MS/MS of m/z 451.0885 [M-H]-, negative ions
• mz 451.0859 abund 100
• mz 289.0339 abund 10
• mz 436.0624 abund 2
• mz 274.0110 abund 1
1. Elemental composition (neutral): C20H20O12
2. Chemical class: Benzopyrans / 1-benzopyrans
3. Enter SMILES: COc1c(OC2OC(CO)C(O)C(O)C2O)cc(O)c2c(=O)c3c(O)ccc(O)c3oc12
4. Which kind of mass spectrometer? Orbitrap ID-X
5. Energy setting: NCE 20%
